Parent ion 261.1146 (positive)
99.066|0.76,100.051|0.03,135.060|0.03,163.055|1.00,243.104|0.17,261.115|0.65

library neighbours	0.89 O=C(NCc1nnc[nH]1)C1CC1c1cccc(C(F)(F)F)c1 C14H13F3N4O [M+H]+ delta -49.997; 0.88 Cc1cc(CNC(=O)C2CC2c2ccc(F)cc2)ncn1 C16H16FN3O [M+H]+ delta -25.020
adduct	[M+H]+
formula	C13H13FN4O
fragments	243.104 C13H12FN4+, 163.055 C10H8FO+, 135.060 C9H8F+, 99.066 C3H7N4+
neutral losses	H2O (water) to 243.104
smiles	N(Cc1ncn[nH]1)C(=O)C1CC1c1ccc(F)cc1
instrument	Orbitrap ID-X
collision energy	NCE 15%
